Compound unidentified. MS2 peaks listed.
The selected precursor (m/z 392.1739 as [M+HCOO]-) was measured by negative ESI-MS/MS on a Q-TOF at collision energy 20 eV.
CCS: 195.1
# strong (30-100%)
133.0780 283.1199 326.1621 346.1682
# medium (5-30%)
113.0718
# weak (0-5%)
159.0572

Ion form [M+HCOO]-; neutral M computed as 392.1739 - 44.9982 = 347.1757.
formula_candidates=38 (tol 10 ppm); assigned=C17H22FN5O2; error=-0.2 ppm; rdbe=9
Fragment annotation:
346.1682 C17H21FN5O2-, loss of formic acid from the adduct (CH2O2)
326.1621 C17H20N5O2-, loss of CH3FO2
283.1199 C15H15N4O2-, loss of C3H8FNO2
159.0572 C6H8FN2O2-, loss of C12H15N3O2
133.0780 C5H10FN2O-, loss of C13H13N3O3
113.0718 C5H9N2O-, loss of C13H14FN3O3
Correct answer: Cc1ccn(-c2ccccc2CNC(=O)NC(C)C(=O)NCCF)n1 with formula C17H22FN5O2
Stereo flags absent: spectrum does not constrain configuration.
